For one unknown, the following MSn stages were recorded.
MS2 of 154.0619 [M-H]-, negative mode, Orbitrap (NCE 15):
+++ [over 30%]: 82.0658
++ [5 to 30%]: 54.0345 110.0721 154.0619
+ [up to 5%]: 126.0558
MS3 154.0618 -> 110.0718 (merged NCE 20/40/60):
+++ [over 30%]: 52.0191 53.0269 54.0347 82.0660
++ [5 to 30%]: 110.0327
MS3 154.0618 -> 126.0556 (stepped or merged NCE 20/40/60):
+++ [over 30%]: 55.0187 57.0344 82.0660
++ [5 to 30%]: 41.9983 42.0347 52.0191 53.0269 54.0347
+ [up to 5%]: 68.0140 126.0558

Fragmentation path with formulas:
C6H8N3O2- -(CO2)-> C5H8N3-
C6H8N3O2- -(N2)-> C6H8NO2-
Formula	C6H9N3O2
Smiles	CCn1nnc(C)c1C(=O)O
